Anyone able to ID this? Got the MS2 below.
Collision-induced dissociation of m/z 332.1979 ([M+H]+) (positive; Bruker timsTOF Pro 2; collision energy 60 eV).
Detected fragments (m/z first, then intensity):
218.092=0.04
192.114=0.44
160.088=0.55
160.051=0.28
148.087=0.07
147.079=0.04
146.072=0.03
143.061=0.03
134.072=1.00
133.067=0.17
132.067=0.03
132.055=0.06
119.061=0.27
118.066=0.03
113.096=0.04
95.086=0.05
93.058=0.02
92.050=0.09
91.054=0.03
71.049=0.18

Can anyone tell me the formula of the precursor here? C18H26N3O3+. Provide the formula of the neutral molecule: C18H25N3O3. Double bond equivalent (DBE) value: 8. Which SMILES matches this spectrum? CCC1OCCCC1C(=O)Nc1nc2ccccc2n1CCOC.
